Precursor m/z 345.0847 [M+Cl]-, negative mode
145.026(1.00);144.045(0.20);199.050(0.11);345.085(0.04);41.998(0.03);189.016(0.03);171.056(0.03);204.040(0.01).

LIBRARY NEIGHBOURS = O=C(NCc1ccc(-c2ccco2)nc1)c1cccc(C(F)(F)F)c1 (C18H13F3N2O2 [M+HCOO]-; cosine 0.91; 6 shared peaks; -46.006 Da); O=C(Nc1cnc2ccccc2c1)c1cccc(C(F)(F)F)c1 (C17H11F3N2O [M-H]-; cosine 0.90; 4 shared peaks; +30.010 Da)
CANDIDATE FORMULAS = C13H13F3N6 (-0.3 ppm), C8H19FN8S2 (-1.7 ppm), C17H23ClOS (-1.7 ppm), C18H18N2OS (+4.2 ppm), C10H19F5N2OS (+4.8 ppm); 20 CHNOPSFCl formulas within 5 ppm
FORMULA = C18H18N2OS
INSTRUMENT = Orbitrap ID-X
COLLISION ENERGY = NCE 45
